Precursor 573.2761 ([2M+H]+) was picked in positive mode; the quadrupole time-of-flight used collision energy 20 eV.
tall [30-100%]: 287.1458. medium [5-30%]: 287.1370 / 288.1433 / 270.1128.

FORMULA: C13H22N2O3S
